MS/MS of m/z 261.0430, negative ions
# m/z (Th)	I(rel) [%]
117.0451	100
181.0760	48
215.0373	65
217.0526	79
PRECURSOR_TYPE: [M-H]-
Candidate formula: C13H11ClN2O2
Precursor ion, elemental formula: C13H10ClN2O2-
Which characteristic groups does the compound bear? carboxylic acid; aniline nitrogen; benzene ring; pyridine; aryl chloride
What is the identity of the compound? Clonixin
Annotation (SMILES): Cc1c(Cl)cccc1Nc1ncccc1C(=O)O
Instrument: Orbitrap ID-X
Collision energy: NCE 60%
